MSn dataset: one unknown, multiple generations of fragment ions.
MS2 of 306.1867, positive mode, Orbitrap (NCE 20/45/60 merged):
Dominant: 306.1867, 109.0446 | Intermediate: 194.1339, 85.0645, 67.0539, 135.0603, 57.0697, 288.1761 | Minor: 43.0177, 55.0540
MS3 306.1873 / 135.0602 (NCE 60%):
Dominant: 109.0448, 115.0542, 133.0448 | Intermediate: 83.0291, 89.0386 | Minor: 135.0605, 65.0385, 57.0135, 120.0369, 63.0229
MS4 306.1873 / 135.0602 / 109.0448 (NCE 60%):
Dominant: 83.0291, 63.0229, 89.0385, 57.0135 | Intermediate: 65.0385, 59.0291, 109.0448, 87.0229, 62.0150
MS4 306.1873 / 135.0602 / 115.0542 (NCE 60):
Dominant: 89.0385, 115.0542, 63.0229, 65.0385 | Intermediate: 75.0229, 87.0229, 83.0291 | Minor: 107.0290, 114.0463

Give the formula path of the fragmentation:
C18H25FNO2+, minus C9H17NO2 gives C9H8F+, minus C2H2 gives C7H6F+
C18H25FNO2+, minus C9H17NO2 gives C9H8F+, minus FH gives C9H7+
Adduct	[M+H]+
Formula	C18H24FNO2
Smiles	C1(C(=O)N2CCCCC(c3ccc(F)cc3)C2)CCOCC1
